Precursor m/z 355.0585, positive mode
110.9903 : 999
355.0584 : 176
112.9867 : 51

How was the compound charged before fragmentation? [M+H]+. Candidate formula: C15H15FN2O3S2. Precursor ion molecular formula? C15H16FN2O3S2+. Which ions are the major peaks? 112.9867 C5H2FS+; 110.9903 C5H3OS+. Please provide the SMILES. O=C(c1ccsc1)N1CCN(S(=O)(=O)c2ccc(F)cc2)CC1. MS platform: Bruker timsTOF Pro 2. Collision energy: 20 eV. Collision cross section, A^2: 176.5.
